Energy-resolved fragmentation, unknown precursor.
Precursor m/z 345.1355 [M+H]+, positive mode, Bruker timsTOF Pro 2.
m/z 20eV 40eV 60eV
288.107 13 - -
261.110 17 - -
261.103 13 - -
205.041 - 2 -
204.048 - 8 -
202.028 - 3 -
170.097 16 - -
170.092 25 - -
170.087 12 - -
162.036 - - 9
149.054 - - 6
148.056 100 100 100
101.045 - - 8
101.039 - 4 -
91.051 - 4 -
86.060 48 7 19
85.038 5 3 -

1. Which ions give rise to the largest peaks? 261.103 C14H14FN2O2+, 170.092 C7H12N3O2+, 148.056 C9H7FN+, 86.060 C4H8NO+
2. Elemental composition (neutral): C17H17FN4O3
3. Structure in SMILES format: c1(C2COCCN2C(=O)Cc2c[nH]c3ccc(F)cc23)nnc(C)o1
